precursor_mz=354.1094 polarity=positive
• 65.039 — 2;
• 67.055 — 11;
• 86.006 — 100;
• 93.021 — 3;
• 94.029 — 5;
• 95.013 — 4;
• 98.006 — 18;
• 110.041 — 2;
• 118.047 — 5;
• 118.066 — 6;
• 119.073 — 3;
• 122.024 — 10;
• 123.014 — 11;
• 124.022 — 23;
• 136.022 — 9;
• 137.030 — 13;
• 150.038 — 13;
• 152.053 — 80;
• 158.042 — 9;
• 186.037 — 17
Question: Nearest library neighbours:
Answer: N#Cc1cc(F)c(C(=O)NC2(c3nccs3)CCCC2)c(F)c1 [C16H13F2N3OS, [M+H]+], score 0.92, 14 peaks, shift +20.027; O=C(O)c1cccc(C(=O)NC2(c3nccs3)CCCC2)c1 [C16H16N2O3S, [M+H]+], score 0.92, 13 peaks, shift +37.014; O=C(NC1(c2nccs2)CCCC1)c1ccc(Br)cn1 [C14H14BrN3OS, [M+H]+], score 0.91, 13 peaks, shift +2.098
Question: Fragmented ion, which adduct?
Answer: [M+H]+
Question: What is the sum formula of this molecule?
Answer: C16H17F2N3O2S
Question: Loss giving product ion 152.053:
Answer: C8H8F2N2O2
Question: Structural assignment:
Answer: O=C(NC1(c2nccs2)CCCC1)c1ccc(OCC(F)F)nc1
Question: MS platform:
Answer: Bruker timsTOF Pro 2
Question: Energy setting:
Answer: 60 eV
